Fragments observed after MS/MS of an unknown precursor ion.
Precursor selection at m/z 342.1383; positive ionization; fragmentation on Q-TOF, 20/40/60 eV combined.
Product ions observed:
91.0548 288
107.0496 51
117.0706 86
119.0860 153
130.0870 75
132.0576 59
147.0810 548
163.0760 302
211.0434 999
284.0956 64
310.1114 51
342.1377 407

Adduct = [M+H]+
Formula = C16H23NO5S
Smiles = COCC1CN(S(=O)(=O)c2ccc3c(c2)CC(C)(C)O3)CCO1
